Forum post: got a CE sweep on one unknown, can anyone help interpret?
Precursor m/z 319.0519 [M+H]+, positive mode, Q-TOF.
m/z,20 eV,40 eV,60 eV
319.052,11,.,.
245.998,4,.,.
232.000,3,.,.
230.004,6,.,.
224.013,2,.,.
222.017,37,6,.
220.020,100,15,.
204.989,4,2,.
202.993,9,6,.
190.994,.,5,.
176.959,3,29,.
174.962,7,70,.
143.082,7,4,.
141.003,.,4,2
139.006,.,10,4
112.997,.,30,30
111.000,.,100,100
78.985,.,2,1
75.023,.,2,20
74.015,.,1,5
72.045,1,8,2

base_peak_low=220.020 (C8H11ClNO2S+); base_peak_high=111.000 (C6H4Cl+)
FORMULA: C12H15ClN2O4S
SMILES: CCNC(=O)C(=O)NCCS(=O)(=O)c1ccc(Cl)cc1
NAME: N'-[2-(4-chlorobenzenesulfonyl)ethyl]-N-ethylethanediamide
